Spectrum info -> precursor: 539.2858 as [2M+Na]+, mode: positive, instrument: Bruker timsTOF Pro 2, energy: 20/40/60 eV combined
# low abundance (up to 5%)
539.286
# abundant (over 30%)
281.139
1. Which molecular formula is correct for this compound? C14H18N4O
